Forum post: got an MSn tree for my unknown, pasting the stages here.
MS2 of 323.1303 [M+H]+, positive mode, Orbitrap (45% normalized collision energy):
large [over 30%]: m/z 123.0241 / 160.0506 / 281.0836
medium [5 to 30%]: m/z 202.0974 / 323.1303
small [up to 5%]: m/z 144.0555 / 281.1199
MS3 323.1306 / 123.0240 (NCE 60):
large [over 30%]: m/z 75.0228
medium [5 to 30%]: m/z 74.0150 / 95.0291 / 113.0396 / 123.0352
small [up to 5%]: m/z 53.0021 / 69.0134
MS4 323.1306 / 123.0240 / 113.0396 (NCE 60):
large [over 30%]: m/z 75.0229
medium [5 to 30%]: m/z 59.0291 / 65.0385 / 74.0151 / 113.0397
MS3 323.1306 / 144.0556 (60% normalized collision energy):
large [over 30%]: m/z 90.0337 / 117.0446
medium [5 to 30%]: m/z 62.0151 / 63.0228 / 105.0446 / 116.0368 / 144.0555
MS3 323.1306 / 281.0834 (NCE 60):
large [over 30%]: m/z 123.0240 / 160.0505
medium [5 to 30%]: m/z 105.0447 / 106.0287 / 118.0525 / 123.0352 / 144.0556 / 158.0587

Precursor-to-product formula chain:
C18H16FN4O+, minus C3H6 gives C15H10FN4O+
Determine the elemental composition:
C18H15FN4O
Putative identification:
6-[5-(2-FLUOROPHENYL)-1,2,4-OXADIAZOL-3-YL]-1-PROPYL-1H-1,3-BENZODIAZOLE
Which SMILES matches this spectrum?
CCCn1cnc2ccc(-c3noc(-c4ccccc4F)n3)cc21
